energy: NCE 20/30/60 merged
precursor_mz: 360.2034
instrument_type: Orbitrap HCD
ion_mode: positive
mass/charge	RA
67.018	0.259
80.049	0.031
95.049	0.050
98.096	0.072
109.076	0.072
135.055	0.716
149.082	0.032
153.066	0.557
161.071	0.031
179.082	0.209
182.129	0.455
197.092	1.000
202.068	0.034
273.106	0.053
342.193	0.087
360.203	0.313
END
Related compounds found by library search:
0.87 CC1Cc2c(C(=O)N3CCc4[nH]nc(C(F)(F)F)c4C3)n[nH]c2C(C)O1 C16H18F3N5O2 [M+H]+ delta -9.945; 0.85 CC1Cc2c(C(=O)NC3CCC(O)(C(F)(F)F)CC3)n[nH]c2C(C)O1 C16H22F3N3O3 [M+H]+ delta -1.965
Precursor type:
[M+H]+
Neutral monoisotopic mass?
359.1957
What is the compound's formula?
C18H25N5O3
Which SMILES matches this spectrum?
Cc1noc(C2(C)CCN(C(=O)c3n[nH]c4c3CC(C)OC4C)CC2)n1
